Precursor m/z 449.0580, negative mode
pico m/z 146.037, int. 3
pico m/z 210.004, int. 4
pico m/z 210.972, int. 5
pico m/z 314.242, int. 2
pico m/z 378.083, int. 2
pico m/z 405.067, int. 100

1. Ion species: [M+HCOO]-
2. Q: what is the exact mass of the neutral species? 404.0598
3. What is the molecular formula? C19H17ClN2O4S
4. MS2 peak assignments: 405.067 C19H18ClN2O4S-
5. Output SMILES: c1cc(=O)oc2ccc(S(=O)(=O)N3CCN(c4ccc(Cl)cc4)CC3)cc12
6. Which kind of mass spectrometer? Bruker timsTOF Pro 2
7. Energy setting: 20/40/60 eV combined
8. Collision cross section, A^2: 199.5
